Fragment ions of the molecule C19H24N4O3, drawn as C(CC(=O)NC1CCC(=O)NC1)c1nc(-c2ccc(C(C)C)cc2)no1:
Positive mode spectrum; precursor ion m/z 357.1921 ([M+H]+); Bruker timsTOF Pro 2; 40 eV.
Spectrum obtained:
ProductMz: 80.0496,81.0335,98.0603,100.0394,135.0562,138.0555,141.0668,151.0873,152.0711,153.0674,161.1080,169.0978,173.0716,179.0823,180.0660,197.0926
Relative intensity: 0.14,0.08,1.00,0.23,0.17,0.29,0.09,0.43,0.88,0.37,0.09,0.14,0.24,0.78,0.11,0.42
label: C5H6N+,C5H5O+,C5H8NO+,-,C7H7N2O+,C7H8NO2+,C6H9N2O2+,C8H11N2O+,C8H10NO2+,C7H9N2O2+,C10H13N2+,C8H13N2O2+,C10H9N2O+,C9H11N2O2+,-,-
CCS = 186.9
